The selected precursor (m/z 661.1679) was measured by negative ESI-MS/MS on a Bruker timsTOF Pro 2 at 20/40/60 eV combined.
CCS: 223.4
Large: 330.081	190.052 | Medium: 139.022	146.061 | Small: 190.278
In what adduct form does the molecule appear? [2M-H]-. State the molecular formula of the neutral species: C17H17NO4S. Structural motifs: carboxylic acid, amide, benzene ring, thiophene. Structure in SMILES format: O=C(O)CCc1ccc(NC(=O)c2cc3c(s2)CCOC3)cc1. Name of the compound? 3-(4-{4H,6H,7H-thieno[3,2-c]pyran-2-amido}phenyl)propanoic acid.
